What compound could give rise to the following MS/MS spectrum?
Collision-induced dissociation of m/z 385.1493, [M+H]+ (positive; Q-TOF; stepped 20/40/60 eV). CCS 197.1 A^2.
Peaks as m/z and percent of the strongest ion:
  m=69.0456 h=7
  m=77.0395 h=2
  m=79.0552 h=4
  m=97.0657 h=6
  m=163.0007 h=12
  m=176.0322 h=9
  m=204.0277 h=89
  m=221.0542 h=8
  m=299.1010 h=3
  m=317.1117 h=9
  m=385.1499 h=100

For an [M+H]+ ion, the uncharged species has mass 385.1493 - 1.0073 = 384.1420 Da.
A 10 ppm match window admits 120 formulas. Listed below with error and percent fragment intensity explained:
C14H20F4N4O4 -0.1 ppm, 100%
C12H17FN10O4 +0.5 ppm, 100%
C17H19F3N4O3 +2.9 ppm, 100%
C15H16N10O3 +3.5 ppm, 100%
C15H16N10O3 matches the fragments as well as C17H19F3N4O3; still, the formula is C17H19F3N4O3 (+2.9 ppm, RDBE 9).
Fragments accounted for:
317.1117 C14H16F3N2O3+, loss of C3H4N2
221.0542 C8H8F3N2O2+, loss of C9H12N2O
204.0277 C8H5F3NO2+, loss of C9H15N3O
176.0322 C7H5F3NO+, loss of C10H15N3O2
97.0657 C6H9O+, loss of C11H11F3N4O2
69.0456 C3H5N2+, loss of C14H15F3N2O3
These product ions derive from COc1ncc(C(=O)NC2CC(Cn3ccnc3)CC2O)cc1C(F)(F)F, molecular formula C17H19F3N4O3.
